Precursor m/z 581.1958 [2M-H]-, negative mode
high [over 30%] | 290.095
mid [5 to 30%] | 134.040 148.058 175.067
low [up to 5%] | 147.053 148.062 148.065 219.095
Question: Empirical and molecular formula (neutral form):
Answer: C14H14FN3O3
Question: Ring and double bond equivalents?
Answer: 9
Question: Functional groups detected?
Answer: carboxylic acid, amide, benzene ring, pyrazole, aryl fluoride
Question: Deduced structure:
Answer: Cc1cc(F)ccc1-n1ccc(C(=O)N(C)CC(=O)O)n1
Question: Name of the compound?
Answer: 2-{1-[1-(4-fluoro-2-methylphenyl)-1H-pyrazol-3-yl]-N-methylformamido}acetic acid
Question: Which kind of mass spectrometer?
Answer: Bruker timsTOF Pro 2
Question: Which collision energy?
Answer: 20/40/60 eV combined
Question: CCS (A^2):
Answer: 222.5
